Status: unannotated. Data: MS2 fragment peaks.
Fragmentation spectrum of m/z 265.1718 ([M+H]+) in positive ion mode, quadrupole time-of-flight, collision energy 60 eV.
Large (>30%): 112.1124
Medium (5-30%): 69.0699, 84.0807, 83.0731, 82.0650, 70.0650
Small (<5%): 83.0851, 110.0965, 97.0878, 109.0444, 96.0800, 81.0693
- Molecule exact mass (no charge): 264.1638
- Best-matching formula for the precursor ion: C15H22FN2O+
- Top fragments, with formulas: 112.1124 C7H14N+; 84.0807 C5H10N+; 69.0699 C5H9+
- The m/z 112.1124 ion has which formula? C7H14N+
- From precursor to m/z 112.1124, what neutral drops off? C8H8FNO
- What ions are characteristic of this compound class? 84.0807 = tetrahydropyridinium (piperidine type)
- Which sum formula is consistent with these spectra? C15H21FN2O
- Sum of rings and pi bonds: 6
- Which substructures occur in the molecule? amide; tertiary amine; benzene ring; piperidine; aryl fluoride
- What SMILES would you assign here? O=C(CN1CCCC(C)C1)Nc1cc(F)ccc1C
